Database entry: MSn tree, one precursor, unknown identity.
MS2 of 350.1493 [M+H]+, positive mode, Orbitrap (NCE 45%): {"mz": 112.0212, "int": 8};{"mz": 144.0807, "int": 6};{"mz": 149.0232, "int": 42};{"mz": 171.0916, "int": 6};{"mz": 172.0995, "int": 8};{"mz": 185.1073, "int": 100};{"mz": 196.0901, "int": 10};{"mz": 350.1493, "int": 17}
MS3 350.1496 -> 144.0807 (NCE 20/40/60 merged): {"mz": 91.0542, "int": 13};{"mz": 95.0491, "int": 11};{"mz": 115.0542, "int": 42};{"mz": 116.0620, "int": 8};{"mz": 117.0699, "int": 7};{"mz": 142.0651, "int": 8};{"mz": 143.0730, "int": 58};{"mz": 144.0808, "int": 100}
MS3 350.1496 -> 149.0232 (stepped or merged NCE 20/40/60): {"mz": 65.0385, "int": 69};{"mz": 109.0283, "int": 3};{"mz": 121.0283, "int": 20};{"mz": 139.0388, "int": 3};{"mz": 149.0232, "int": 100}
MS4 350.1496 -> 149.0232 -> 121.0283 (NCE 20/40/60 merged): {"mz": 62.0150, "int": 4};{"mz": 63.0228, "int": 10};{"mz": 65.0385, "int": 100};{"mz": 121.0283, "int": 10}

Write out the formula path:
C20H20N3O3+ -(C12H15N3)-> C8H5O3+ -(CO)-> C7H5O2+
Question: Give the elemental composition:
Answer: C20H19N3O3
Question: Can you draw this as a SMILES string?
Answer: c1cc(CCNC(=O)c2ccc3c(c2)OCO3)ccc1-c1ccnn1C
